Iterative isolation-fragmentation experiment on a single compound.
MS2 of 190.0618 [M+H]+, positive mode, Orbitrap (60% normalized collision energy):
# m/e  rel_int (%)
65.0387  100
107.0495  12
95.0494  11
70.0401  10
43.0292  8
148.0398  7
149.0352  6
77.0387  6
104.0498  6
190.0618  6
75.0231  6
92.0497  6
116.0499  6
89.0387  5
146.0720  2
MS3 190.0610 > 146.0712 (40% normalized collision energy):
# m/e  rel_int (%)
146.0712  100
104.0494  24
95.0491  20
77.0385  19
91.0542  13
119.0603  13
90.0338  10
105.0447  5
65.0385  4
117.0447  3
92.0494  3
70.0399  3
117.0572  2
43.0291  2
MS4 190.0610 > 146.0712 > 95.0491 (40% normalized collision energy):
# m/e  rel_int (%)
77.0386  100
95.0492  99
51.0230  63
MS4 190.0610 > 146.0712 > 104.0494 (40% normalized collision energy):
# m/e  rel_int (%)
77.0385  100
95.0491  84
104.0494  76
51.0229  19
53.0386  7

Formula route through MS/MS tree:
C9H8N3O2+ -(CO2)-> C8H8N3+ -(CH2N2)-> C7H6N+
Q: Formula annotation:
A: C9H7N3O2
Q: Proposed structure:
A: O=C(O)c1ccc(-n2cnnc2)cc1
Q: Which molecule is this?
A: 4-(4H-1,2,4-triazol-4-yl)benzoic acid
